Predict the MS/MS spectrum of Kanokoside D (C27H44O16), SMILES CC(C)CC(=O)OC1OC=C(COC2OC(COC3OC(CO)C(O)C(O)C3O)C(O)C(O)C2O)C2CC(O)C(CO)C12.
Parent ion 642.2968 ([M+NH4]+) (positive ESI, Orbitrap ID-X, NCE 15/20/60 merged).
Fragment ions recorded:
Ion m/z|RelativeIntensity|label
79.0540|16|C6H7+
105.0696|14|C8H9+
107.0853|16|C8H11+
117.0697|20|C9H9+
135.0804|14|C9H11O+
181.0862|100|C10H13O3+
199.0968|51|C10H15O4+
343.1393|15|C16H23O8+
